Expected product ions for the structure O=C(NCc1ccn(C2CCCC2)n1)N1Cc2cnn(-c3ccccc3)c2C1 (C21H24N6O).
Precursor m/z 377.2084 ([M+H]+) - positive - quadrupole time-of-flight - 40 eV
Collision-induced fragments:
m/z | интенсивность | отнесение
--- | --- | ---
212.082 | 6 | C12H10N3O+
186.103 | 27 | C11H12N3+
169.077 | 15 | C11H9N2+
159.092 | 20 | C10H11N2+
157.077 | 8 | C10H9N2+
149.108 | 93 | C9H13N2+
124.051 | 2 | C5H6N3O+
83.061 | 5 | C4H7N2+
81.045 | 100 | C4H5N2+
Collision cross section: 199.4
